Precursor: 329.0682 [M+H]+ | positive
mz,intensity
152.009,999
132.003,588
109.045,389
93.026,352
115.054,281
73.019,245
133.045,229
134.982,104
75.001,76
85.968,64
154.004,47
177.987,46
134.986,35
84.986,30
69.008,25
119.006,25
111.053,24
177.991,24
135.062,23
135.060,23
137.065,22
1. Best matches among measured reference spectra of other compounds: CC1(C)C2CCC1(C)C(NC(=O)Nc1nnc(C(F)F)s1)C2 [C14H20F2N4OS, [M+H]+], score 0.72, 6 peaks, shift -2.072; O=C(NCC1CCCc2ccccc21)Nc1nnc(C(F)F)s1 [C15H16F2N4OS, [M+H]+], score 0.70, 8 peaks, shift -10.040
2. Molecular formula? C13H11F3N4OS
3. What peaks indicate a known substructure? 109.045 = fluorobenzyl
4. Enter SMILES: O=C(Nc1nnc(C(F)F)s1)NC1CC1c1ccc(F)cc1
5. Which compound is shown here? 1-[5-(difluoromethyl)-1,3,4-thiadiazol-2-yl]-3-[(1R,2S)-2-(4-fluorophenyl)cyclopropyl]urea
6. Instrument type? Bruker timsTOF Pro 2
7. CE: 60 eV
8. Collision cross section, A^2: 168.1
